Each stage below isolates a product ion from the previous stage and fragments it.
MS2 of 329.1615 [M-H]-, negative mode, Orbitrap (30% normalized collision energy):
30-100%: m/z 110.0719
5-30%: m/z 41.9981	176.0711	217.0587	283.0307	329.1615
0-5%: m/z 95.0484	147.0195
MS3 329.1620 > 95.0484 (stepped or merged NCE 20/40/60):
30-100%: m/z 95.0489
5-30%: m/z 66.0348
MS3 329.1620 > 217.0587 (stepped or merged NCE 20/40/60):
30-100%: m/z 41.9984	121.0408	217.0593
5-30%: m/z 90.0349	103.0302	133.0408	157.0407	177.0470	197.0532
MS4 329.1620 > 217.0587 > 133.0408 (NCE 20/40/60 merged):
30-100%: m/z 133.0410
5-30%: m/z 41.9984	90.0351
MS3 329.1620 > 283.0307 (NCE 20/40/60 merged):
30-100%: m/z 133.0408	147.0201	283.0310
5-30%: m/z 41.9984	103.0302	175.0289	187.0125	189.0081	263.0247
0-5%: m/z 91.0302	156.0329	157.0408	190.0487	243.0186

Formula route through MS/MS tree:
C17H21N4O3- -(C13H16NO3)-> C4H5N3-
1. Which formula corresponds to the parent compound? C17H22N4O3
2. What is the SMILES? COc1cc2c(cc1OC)CN(C(=O)Nc1cc(C)nn1C)CC2
